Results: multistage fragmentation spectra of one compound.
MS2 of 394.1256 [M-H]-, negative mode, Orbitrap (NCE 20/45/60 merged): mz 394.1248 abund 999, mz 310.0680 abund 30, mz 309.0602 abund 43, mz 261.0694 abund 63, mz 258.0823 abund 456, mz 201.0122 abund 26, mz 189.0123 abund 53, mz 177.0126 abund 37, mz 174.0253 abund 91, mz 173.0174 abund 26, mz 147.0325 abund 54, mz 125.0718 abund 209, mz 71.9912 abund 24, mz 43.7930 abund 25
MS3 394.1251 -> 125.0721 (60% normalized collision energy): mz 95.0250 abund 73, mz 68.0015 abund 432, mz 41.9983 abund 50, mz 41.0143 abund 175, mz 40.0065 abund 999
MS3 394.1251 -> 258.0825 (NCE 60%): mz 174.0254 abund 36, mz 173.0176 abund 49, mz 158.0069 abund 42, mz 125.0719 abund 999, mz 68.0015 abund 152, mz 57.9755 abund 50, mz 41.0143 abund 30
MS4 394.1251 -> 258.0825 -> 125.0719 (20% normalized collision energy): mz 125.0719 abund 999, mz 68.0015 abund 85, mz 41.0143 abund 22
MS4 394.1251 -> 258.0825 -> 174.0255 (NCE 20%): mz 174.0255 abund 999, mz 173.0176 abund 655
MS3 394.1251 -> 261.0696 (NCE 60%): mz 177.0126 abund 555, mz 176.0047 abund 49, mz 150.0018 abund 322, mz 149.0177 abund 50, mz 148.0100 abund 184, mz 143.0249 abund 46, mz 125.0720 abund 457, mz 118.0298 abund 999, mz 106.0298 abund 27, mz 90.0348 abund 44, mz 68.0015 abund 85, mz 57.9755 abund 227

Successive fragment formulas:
C18H24N3O3S2- -(C4H10NO2S)-> C14H14N2OS- -(C5H8O)-> C9H6N2S-
Which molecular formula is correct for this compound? C18H25N3O3S2. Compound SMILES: CCC(C)C(=O)Nc1nc(-c2ccc(S(=O)(=O)N(CC)CC)cc2)cs1. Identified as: FASN-IN-1.
